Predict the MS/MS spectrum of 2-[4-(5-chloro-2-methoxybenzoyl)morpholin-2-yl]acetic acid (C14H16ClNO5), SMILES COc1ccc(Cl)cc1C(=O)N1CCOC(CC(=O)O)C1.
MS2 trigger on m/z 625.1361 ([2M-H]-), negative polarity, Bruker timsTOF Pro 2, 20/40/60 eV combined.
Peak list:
S [above 30% of base peak] | 312.0631
M [5-30%] | 185.0002
W [below 5%] | 206.0372	170.9862
Ion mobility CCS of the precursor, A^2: 231.6
